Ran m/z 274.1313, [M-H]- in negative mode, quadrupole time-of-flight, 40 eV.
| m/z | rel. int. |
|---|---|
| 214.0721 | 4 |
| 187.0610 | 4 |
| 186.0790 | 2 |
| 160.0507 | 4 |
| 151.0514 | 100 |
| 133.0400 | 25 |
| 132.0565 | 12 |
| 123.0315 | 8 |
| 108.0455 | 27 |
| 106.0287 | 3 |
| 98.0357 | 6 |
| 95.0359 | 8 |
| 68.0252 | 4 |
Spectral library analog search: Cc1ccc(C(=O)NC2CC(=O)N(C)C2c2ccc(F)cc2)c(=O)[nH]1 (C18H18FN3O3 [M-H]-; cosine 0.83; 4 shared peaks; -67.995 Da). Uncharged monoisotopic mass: 275.1382. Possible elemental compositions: C13H17N5O2 (+1.3 ppm), C10H18FN5O3 (-2.9 ppm), C10H21ClF3N3 (+3.5 ppm), C12H22ClN3O2 (-5.4 ppm), C7H19F2N5O4 (-7.0 ppm); 11 CHNOPSFCl formulas within 10 ppm. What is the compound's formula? C13H17N5O2. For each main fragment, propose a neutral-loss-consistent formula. 151.0514 C7H7N2O2-, 133.0400 C7H5N2O-, 108.0455 C6H6NO-. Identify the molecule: 6-methyl-2-propoxy-N-[(4H-1,2,4-triazol-3-yl)methyl]pyridine-3-carboxamide. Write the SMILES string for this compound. CCCOc1nc(C)ccc1C(=O)NCc1nnc[nH]1.
